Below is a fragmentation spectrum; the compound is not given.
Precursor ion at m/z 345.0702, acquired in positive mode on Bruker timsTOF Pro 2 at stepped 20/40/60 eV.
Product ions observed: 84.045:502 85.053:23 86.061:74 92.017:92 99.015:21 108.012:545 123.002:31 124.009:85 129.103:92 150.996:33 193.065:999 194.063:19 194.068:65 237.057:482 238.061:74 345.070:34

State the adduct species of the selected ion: [M+H]+. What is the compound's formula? C12H16N4O4S2. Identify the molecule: N,N-dimethyl-3-[3-(thiophen-2-yl)-1,2,4-oxadiazol-5-yl]morpholine-4-sulfonamide. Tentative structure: CN(C)S(=O)(=O)N1CCOCC1c1nc(-c2cccs2)no1.
